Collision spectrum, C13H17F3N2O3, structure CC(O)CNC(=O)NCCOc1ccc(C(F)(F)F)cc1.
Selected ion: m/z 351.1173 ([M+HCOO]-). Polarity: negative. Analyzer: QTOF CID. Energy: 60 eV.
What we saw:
strong (>30%): 161.022 [C7H4F3O-]
medium (5-30%): 121.010 [C7H2FO-] 141.015 [C7H3F2O-]
CCS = 181.0
